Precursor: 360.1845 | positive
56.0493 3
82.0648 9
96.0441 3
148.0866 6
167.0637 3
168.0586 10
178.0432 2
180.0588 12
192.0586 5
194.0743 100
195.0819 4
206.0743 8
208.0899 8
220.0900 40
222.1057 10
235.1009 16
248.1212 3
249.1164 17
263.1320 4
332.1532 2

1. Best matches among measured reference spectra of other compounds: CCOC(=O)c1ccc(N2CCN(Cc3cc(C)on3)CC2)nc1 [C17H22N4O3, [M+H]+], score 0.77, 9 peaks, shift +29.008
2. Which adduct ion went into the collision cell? [M+H]+
3. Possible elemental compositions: C10H29N7O3S2 (-0.3 ppm), C18H25N5OS (-2.1 ppm), C9H24F2N9O2P (+3.8 ppm), C14H28ClF2N3O3 (-4.2 ppm); 24 CHNOPSFCl formulas within 5 ppm
4. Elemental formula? C18H25N5OS
5. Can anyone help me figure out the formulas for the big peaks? 249.1164 C12H17N4S+; 220.0900 C11H14N3S+; 194.0743 C9H12N3S+
6. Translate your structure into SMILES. CSc1nc(C2CCC2)cc(N2CCN(Cc3cc(C)on3)CC2)n1
7. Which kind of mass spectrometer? Orbitrap ID-X
8. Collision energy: NCE 60
